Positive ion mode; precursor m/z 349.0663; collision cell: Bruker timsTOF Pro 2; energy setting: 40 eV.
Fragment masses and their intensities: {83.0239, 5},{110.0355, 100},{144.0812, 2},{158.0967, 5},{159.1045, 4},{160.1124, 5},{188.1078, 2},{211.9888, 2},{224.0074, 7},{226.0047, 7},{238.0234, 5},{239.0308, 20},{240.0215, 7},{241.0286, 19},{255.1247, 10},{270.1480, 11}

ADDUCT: [M+H]+
NEUTRAL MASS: 348.0586
FRAGMENTS: 270.1480 C15H18N4O+; 255.1247 C14H15N4O+; 239.0308 C11H14BrN+; 238.0234 C11H13BrN+; 224.0074 C10H11BrN+; 160.1124 C11H14N+; 158.0967 C11H12N+; 110.0355 C4H4N3O+
FORMULA: C15H17BrN4O
RDBE: 9
GROUPS: amide, benzene ring, aryl bromide
SMILES: n1c(C(=O)N2CCCc3cc(Br)cc(CC)c32)ncn1C
